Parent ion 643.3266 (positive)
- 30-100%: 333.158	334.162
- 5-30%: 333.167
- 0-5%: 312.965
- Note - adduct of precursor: [2M+Na]+
- Elemental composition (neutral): C19H22N2O2
- Which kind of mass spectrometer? Bruker timsTOF Pro 2
- Energy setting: 20/40/60 eV combined
- CCS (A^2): 238.9
